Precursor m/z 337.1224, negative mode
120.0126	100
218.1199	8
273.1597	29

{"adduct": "[M-H]-", "candidate_formulas": "C16H22N2O4S (-1.0 ppm), C22H17F3 (+4.3 ppm), C12H24ClN4O3P (+6.6 ppm); 67 CHNOPSFCl formulas within 10 ppm", "formula": "C16H22N2O4S", "precursor_ion": "C16H21N2O4S-", "groups": "amide; sulfonamide; benzene ring", "smiles": "C=CCNS(=O)(=O)Cc1ccc(NC(=O)C2CCOCC2)cc1", "instrument": "Bruker timsTOF Pro 2", "collision_energy": "20 eV", "ccs": "206.4"}
